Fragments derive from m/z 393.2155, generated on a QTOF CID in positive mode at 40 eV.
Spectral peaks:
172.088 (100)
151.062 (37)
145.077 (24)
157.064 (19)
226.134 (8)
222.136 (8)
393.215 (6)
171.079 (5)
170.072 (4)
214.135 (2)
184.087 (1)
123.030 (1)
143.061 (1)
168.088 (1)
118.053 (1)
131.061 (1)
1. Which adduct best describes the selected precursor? [M+H]+
2. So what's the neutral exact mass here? 392.2073
3. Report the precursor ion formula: C20H25N8O+
4. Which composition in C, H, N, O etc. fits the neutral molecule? C20H24N8O
5. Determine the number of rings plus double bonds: 13
6. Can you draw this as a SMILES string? CC1(C)Cc2c(cnn2-c2ccncc2)CN(C(=O)c2nc3n(n2)CCCN3)C1
